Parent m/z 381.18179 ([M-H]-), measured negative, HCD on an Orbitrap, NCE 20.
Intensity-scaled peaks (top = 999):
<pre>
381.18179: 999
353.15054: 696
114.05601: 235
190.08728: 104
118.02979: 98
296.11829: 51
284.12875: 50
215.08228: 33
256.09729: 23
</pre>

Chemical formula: C22H26N2O4. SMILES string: CCOc1ccccc1C(=O)N1CCCC1C(=O)NCCc1ccc(O)cc1.
